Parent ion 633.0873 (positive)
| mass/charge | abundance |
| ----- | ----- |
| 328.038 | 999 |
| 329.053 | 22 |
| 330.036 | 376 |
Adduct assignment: [2M+Na]+
Which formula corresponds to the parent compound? C12H16ClNO4S
Q: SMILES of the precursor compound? COc1cc(C)c(Cl)cc1S(=O)(=O)N1CCOCC1
Which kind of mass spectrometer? Bruker timsTOF Pro 2
Energy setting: 40 eV
CCS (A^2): 241.7
